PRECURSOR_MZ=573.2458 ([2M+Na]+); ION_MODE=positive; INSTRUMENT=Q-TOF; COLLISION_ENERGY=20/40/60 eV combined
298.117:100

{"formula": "C14H17N3O3"}
